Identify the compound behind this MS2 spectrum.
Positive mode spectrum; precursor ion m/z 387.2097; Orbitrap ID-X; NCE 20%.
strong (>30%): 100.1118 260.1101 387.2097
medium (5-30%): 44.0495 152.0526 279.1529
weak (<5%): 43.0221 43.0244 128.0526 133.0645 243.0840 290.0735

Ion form [M+H]+; neutral M computed as 387.2097 - 1.0073 = 386.2024.
5 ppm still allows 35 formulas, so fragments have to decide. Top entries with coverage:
C14H26N8O5 -0.5 ppm, 97%
C22H30N2O2S -1.0 ppm, 98%
C17H31ClN6S +1.2 ppm, 95%
C13H32FN6O2PS -1.3 ppm, 89%
C15H27FN8OS +3.0 ppm, 96%
The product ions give C22H30N2O2S and C14H26N8O5 the same support; formula: C22H30N2O2S (-1.0 ppm, RDBE 9).
Working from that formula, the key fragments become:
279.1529 C15H23N2OS+, loss of C7H8O
260.1101 C15H18NOS+, loss of C7H13NO
152.0526 C8H10NS+, loss of C14H21NO2
100.1118 C6H14N+, loss of C16H17NO2S
44.0495 C2H6N+, loss of C20H25NO2S
Which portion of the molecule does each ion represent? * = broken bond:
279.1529 *CC1c2ccsc2CCN1C(=O)CNCC(C)CC
260.1101 *N1CCc2sccc2C1COc1cccc(C)c1
152.0526 *CC1c2ccsc2CCN1*
100.1118 *CNCC(C)CC
Final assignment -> RU-SKI 43, C22H30N2O2S, CCC(C)CNCC(=O)N1CCc2sccc2C1COc1cccc(C)c1
Based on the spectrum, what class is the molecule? Organic acids and derivatives > Carboxylic acids and derivatives > Amino acids, peptides, and analogues
